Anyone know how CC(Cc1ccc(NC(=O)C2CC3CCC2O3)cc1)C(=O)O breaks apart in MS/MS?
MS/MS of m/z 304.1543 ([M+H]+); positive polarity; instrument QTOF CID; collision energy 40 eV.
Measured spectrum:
77.038:19[C6H5+] 79.054:57[C6H7+] 81.033:25[C5H5O+] 97.065:20[C6H9O+] 106.065:100[C7H8N+] 132.081:41[C9H10N+] 134.097:27[C9H12N+] 212.107:15[C14H14NO+]
